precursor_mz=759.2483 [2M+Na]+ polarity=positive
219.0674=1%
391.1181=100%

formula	C19H17FN4O3
fragments	391.1181 C19H17FN4NaO3+
instrument	Bruker timsTOF Pro 2
collision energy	40 eV
ccs	278.6
